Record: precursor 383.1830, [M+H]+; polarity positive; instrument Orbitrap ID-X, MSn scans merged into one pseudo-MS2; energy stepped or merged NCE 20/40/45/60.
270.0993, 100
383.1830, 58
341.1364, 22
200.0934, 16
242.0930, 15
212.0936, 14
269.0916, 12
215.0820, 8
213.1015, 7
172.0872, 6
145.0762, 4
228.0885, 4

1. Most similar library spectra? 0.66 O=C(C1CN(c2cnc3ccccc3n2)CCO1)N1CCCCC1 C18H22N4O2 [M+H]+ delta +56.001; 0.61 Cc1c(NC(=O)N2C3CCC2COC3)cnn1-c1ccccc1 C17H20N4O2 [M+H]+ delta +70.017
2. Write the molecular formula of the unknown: C19H22N6O3
3. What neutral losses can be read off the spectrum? C3H6 (propene) to 341.1364
4. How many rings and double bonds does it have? 12
5. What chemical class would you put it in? Benzenoids > Phenol ethers
6. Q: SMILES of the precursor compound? CC(Oc1ccc2c(c1)OCCn1cc(-c3ncnn3C(C)C)nc1-2)C(N)=O
